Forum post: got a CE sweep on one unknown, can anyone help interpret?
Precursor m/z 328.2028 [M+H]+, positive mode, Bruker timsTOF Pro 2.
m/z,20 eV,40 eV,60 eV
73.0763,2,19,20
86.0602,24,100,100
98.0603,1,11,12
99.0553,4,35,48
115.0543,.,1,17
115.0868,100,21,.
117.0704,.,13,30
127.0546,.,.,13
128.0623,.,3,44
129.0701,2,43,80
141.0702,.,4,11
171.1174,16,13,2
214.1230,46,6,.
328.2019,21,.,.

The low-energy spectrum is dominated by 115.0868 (C5H11N2O+), the high-energy spectrum by 86.0602 (C4H8NO+).
What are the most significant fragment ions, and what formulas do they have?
214.1230 C14H16NO+; 171.1174 C13H15+; 141.0702 C11H9+; 129.0701 C10H9+; 128.0623 C10H8+; 127.0546 C10H7+; 117.0704 C9H9+; 115.0868 C5H11N2O+
Top-ranked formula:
C19H25N3O2
Structure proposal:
O=C1CCN(C(=O)NCC2CC23CCCc2ccccc23)CCN1
